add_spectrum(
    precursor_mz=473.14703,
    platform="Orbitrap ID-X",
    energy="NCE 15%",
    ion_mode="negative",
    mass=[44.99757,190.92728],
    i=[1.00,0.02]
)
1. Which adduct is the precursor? [M+HCOO]-
2. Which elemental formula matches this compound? C24H20N4O4
3. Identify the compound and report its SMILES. O=C1C2C3C=CC(C2C(=O)N1Cc1cccnc1)C1C(=O)N(Cc2cccnc2)C(=O)C31
